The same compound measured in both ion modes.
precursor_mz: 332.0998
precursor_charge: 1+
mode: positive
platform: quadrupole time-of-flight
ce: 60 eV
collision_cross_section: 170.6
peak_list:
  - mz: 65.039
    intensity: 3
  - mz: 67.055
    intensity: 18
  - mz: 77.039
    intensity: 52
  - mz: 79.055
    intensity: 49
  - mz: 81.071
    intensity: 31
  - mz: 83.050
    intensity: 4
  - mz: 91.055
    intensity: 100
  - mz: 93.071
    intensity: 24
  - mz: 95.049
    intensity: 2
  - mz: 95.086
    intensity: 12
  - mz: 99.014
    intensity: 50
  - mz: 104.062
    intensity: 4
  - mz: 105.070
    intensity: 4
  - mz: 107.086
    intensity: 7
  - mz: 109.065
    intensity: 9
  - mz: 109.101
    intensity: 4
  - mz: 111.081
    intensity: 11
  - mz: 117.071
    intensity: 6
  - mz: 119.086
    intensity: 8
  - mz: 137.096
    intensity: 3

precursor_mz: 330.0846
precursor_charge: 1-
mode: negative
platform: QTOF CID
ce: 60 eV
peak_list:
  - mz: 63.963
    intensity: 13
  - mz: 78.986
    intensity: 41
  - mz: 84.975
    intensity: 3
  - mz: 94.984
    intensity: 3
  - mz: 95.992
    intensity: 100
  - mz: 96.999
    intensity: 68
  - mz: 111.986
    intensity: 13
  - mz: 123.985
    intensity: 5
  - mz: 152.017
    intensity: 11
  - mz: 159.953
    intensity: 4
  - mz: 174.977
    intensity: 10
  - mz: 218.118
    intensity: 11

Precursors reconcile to 331.0925 from 332.0998 as [M+H]+; 331.0919 from 330.0846 as [M-H]-.
1. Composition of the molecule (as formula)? C14H21NO4S2
2. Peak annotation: from the [M-H]- precursor, 152.017 C7H6NOS-; 96.999 C4H3NS-; 95.992 C4H2NS-; 78.986 CH3O2S-; 63.963 O2S-
3. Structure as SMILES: CS(=O)(=O)c1ccsc1NC(=O)CCCC1CCOCC1
4. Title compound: N-(3-methanesulfonylthiophen-2-yl)-4-(oxan-4-yl)butanamide
